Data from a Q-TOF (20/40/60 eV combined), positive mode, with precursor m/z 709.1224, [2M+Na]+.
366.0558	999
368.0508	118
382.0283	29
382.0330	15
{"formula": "C13H17N3O4S2"}
